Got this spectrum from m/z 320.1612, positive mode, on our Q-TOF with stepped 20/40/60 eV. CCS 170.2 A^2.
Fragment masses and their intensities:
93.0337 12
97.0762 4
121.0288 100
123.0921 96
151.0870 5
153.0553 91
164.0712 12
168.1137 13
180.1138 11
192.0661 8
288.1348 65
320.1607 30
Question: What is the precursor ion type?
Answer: [M+H]+
Question: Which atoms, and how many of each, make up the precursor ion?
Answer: C16H22N3O4+
Question: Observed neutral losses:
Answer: CH4O (methanol) to 288.1348
Question: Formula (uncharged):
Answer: C16H21N3O4
Question: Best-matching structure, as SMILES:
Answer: COC(=O)c1cc(CNC(=O)C(C)c2c(C)n[nH]c2C)oc1C
